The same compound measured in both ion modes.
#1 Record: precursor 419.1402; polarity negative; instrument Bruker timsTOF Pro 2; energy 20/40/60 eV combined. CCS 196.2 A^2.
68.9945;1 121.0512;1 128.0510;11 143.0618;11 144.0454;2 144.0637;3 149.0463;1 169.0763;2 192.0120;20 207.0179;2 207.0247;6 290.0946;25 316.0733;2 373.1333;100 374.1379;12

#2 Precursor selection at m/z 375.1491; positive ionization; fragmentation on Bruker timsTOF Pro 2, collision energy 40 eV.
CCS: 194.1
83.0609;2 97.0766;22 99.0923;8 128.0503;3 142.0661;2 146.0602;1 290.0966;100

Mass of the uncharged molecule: 374.1420 from 419.1402 as [M+HCOO]-; 374.1418 from 375.1491 as [M+H]+.
Formula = C18H22N4O3S
Fragments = from the [M+H]+ precursor, 290.0966 C14H16N3O2S+, 99.0923 C5H11N2+, 97.0766 C5H9N2+
Smiles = O=C(CN1CCN(S(=O)(=O)c2cccc3cnccc23)CC1)NC1CC1
